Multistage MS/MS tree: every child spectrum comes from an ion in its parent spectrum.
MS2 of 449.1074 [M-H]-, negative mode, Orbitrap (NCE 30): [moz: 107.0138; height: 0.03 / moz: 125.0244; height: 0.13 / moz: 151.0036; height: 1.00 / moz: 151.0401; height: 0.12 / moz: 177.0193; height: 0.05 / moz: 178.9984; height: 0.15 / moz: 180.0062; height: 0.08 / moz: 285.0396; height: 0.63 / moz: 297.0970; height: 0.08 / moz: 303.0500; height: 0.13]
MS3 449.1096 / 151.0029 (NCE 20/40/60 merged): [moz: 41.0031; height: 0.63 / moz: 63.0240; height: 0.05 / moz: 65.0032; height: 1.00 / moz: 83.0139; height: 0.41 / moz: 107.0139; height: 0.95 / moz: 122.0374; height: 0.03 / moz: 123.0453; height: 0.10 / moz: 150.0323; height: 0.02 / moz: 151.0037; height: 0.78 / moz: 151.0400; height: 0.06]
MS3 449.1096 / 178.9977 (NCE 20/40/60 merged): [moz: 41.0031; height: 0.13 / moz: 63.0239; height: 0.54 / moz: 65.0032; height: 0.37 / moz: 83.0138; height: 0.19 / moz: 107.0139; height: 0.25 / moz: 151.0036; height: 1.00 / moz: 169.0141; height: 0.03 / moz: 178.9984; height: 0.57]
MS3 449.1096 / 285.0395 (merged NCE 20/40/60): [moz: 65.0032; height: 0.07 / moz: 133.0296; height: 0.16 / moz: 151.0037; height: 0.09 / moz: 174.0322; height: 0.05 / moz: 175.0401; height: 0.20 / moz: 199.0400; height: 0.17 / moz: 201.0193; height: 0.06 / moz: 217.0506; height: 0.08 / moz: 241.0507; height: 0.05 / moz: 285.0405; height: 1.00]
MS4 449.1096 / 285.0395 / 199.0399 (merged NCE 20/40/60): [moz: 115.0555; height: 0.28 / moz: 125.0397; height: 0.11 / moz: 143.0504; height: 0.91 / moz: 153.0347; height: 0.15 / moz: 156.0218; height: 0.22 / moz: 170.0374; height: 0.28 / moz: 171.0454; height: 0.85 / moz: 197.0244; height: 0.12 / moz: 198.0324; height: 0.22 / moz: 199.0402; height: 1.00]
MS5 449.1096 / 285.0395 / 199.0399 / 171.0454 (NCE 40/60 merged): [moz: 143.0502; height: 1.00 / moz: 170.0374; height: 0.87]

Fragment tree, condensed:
C21H21O11-, minus C14H18O7 gives C7H3O4-
C21H21O11-, minus C13H18O6 gives C8H3O5-
C21H21O11-, minus C6H12O5 gives C15H9O6-, minus C3H2O3 gives C12H7O3-, minus CO gives C11H7O2-
1. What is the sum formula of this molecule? C21H22O11
2. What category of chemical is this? Flavonoid glycosides
3. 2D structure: CC1OC(OC2C(=O)c3c(O)cc(O)cc3OC2c2ccc(O)c(O)c2)C(O)C(O)C1O
4. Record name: Astilbin
5. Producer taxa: Smilax glabra, Vitis vinifera, Hypericum perforatum and 19 more
